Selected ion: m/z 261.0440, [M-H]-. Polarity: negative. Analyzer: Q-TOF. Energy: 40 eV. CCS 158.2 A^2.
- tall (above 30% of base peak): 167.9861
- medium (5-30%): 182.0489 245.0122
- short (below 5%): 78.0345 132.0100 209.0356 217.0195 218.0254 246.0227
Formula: C13H11ClN2O2
Smiles: COc1cc(NC(=O)c2cccnc2)ccc1Cl
